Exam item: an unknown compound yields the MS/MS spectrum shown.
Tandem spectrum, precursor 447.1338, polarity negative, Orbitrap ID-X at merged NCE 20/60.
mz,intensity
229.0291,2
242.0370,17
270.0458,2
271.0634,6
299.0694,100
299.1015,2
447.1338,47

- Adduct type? [M-H]-
- What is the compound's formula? C23H21ClN6O2
- Structure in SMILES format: O=C(c1n[nH]c2c1CCCC2)N1CCc2c(nc3cc(-c4ccccc4Cl)[nH]n3c2=O)C1
